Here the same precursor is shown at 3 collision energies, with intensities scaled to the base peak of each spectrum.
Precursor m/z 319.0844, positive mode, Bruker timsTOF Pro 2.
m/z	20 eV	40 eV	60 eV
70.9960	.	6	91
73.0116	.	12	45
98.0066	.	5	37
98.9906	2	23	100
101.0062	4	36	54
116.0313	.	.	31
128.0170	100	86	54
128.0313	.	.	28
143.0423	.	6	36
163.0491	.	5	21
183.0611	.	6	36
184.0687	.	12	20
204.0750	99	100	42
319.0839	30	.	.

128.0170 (C5H6NOS+) is most intense at low collision energy but is overtaken by 98.9906 (C4H3OS+) at high collision energy.
1. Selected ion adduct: [M+H]+
2. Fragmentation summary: 204.0750 C8H9F3N3+; 163.0491 C6H6F3N2+; 128.0170 C5H6NOS+; 98.9906 C4H3OS+
3. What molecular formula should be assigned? C12H13F3N4OS
4. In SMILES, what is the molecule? COc1nscc1CN(C)c1nc(C)cc(C(F)(F)F)n1
